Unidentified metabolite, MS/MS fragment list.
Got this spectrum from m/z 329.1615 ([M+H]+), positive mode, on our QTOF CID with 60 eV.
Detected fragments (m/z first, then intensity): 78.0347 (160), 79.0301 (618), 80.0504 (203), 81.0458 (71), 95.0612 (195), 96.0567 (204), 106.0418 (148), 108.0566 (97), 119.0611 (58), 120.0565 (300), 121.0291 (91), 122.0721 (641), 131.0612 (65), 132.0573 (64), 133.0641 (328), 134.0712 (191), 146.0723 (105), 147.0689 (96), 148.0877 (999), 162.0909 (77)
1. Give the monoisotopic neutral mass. 328.1535
2. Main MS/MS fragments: 148.0877 C8H10N3+; 133.0641 C9H9O+; 122.0721 C6H8N3+; 120.0565 C6H6N3+; 79.0301 C4H3N2+
3. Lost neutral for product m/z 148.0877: C9H11NO3
4. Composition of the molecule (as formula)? C17H20N4O3
5. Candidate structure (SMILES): O=C(O)c1ccccc1OCCN1CCN(c2ncccn2)CC1
